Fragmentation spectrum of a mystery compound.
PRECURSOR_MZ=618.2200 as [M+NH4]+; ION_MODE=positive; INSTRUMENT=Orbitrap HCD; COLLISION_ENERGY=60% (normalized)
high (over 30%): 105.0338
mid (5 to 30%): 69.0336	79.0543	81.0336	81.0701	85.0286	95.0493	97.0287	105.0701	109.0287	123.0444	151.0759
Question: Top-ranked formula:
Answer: C30H32O13
Question: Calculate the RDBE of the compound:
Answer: 15
Question: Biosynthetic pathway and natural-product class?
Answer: Terpenoids / Monoterpenoids / Pinane monoterpenoids
Question: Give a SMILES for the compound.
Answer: CC12CC3(O)OC(O1)C1(COC(=O)c4ccc(O)cc4)C3CC21OC1OC(COC(=O)c2ccccc2)C(O)C(O)C1O
Question: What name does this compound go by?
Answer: Benzoyloxypaeoniflorin
Question: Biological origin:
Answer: Paeonia suffruticosa, Paeonia delavayi
